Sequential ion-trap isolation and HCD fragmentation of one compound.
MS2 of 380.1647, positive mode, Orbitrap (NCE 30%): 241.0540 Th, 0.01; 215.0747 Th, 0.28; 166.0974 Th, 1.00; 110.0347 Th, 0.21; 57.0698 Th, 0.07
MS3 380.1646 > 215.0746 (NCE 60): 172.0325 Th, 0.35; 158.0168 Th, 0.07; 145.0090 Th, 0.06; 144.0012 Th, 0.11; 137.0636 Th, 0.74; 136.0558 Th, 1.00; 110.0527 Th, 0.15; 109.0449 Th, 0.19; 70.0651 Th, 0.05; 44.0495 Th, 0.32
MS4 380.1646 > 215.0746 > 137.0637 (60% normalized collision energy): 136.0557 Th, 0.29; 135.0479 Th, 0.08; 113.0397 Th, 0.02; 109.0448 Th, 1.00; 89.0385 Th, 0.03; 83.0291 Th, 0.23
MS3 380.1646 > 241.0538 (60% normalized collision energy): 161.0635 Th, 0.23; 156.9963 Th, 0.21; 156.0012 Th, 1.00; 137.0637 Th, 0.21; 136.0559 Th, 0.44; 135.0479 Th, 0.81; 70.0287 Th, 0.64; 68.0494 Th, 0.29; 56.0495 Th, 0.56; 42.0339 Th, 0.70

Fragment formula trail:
C18H24ClFN5O+ -(C8H11N3O)-> C10H13ClFN2+ -(C2H5ClN)-> C8H8FN+
C18H24ClFN5O+ -(C7H13N3)-> C11H11ClFN2O+
1. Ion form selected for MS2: [M+H]+
2. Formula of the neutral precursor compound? C18H23ClFN5O
3. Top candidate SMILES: c1nn(CC(C)C)cc1NC(=O)N1CCN(c2ccc(F)cc2Cl)CC1
